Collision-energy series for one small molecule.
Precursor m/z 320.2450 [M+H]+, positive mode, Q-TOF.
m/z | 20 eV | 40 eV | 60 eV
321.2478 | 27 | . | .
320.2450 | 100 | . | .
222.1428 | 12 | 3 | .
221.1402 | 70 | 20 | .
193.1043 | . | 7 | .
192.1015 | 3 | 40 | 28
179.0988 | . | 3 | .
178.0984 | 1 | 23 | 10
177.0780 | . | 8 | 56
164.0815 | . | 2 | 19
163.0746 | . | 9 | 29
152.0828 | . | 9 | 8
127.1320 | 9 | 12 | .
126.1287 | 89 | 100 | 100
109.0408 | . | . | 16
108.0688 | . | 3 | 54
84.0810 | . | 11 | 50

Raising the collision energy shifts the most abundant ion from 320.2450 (C17H30N5O+) to 126.1287 (C8H16N+).
List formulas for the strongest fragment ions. 221.1402 C11H17N4O+, 192.1015 C9H12N4O+, 178.0984 C9H12N3O+, 177.0780 C8H9N4O+, 164.0815 C8H10N3O+, 163.0746 C8H9N3O+, 126.1287 C8H16N+, 109.0408 C5H5N2O+. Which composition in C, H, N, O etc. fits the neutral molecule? C17H29N5O. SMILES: COc1cncc(N2CCN(CCN3CCC(C)CC3)CC2)n1.
